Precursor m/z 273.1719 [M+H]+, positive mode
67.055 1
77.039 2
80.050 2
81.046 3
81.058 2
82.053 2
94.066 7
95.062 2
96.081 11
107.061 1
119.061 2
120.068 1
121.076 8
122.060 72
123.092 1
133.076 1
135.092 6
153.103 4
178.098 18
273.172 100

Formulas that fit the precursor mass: C7H22ClFN8 (+2.3 ppm), C15H20N4O (+3.4 ppm), C14H25ClN2O (-3.4 ppm), C14H24O5 (+8.3 ppm), C8H17FN10 (+9.0 ppm); 11 CHNOPSFCl formulas within 10 ppm
Suggest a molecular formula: C15H20N4O
How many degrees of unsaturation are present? 8
Detected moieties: amide, imidazole
Can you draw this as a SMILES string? Cc1ccc(C(=O)NCC2CCc3nccn3C2)n1C
Any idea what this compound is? N-({5H,6H,7H,8H-imidazo[1,2-a]pyridin-6-yl}methyl)-1,5-dimethyl-1H-pyrrole-2-carboxamide
Instrument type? Bruker timsTOF Pro 2
CE: 20/40/60 eV combined
Collision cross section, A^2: 166.9
